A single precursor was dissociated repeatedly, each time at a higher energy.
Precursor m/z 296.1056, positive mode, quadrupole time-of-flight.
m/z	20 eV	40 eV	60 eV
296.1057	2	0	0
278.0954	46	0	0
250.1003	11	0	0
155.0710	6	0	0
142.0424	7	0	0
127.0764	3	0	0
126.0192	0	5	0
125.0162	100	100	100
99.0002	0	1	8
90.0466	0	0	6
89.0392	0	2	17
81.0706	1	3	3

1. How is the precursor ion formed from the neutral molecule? [M+H]+
2. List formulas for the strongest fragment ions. 278.0954 C15H17ClNO2+, 250.1003 C14H17ClNO+, 125.0162 C7H6Cl+, 89.0392 C7H5+
3. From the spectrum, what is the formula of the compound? C15H18ClNO3
4. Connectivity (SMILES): O=C(O)C1CCCC(C(=O)NCc2ccccc2Cl)C1
